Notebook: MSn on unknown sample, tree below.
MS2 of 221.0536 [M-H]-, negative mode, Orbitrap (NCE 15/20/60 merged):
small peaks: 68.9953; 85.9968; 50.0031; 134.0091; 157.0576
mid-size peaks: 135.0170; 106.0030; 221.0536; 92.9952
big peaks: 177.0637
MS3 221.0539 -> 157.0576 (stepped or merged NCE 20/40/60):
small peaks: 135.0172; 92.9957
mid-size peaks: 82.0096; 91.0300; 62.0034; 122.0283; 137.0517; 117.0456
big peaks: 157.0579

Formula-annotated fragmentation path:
C8H8F3N2O2- -(CHFO2)-> C7H7F2N2-
{"formula": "C8H9F3N2O2", "smiles": "CC(C)n1ncc(C(=O)O)c1C(F)(F)F"}
